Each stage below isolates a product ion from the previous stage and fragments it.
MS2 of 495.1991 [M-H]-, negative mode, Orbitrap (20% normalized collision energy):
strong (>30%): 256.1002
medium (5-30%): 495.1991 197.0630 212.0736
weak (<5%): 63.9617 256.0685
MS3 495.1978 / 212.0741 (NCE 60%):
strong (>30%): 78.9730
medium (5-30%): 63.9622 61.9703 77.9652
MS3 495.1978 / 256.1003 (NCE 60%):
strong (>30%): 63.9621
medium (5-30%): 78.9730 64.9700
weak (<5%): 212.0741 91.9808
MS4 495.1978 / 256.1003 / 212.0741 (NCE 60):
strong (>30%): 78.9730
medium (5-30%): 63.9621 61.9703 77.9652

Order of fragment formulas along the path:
C24H35N2O5S2-, minus C14H21NO3S gives C10H14NO2S-
C24H35N2O5S2-, minus C12H17NO2S gives C12H18NO3S-, minus C2H4O gives C10H14NO2S-
Formula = C24H36N2O5S2
Smiles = Cc1cc(C)c(C)c(S(=O)(=O)NCCN(CCO)S(=O)(=O)c2c(C)c(C)cc(C)c2C)c1C
